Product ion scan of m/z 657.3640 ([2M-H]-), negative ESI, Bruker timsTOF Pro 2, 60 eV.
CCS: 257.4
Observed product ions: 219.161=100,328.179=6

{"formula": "C17H23N5O2", "precursor_ion": "C34H45N10O4-", "fragments": "328.179 C17H22N5O2-; 219.161 C12H19N4-", "rdbe": "9", "smiles": "CC(C)c1n[nH]c(C2CN(C(=O)Cc3ccon3)CC2C2CC2)n1"}
